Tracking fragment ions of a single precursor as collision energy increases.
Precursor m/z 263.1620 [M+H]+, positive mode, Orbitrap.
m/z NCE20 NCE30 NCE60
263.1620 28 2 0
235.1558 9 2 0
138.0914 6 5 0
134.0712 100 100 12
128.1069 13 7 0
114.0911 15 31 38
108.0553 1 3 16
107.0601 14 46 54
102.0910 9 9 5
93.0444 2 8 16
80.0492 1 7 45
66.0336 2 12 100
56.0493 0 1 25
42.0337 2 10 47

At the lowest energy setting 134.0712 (C7H8N3+) is the base peak; at the highest, 66.0336 (C4H4N+) is.
1. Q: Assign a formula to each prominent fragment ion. 134.0712 C7H8N3+; 114.0911 C6H12NO+; 108.0553 C5H6N3+; 80.0492 C5H6N+; 66.0336 C4H4N+; 56.0493 C3H6N+; 42.0337 C2H4N+
2. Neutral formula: C12H18N6O
3. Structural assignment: CC1COCCN1Cc1cn(-c2cnn(C)c2)nn1
